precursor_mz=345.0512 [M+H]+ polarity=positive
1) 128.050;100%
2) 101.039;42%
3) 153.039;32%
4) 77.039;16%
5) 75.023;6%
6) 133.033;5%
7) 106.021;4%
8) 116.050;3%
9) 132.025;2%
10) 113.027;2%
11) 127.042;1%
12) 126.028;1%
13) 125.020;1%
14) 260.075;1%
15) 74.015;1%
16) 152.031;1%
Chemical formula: C17H10F2N2O2S. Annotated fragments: 128.050 C9H6N+; 101.039 C8H5+; 77.039 C6H5+. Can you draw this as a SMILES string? C#Cc1cc(F)c(NS(=O)(=O)c2cccc3cccnc23)c(F)c1. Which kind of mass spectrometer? Bruker timsTOF Pro 2. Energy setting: 60 eV. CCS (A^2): 170.4.
